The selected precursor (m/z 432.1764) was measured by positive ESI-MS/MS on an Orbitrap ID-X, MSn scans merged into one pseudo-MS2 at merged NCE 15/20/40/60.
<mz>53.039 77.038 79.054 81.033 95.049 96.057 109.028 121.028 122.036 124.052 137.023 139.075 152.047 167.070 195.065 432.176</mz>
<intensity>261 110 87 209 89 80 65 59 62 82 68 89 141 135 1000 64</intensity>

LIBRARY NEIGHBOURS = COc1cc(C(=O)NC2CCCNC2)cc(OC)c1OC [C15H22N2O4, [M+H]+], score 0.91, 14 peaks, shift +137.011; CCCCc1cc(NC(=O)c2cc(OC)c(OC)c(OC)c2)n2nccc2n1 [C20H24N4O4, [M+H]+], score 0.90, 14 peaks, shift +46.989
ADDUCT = [M+H]+
CANDIDATE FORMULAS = C21H25N3O7 (-0.3 ppm), C23H30NO3PS (+1.7 ppm), C10H26F5N9S2 (+4.3 ppm), C20H30ClNO7 (-4.5 ppm); 78 CHNOPSFCl formulas within 5 ppm
FORMULA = C21H25N3O7
DIAGNOSTIC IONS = 77.038 = phenyl
SMILES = COc1cc(C(=O)Nc2cc(C(=O)N3CCOCC3)cn(C)c2=O)cc(OC)c1OC
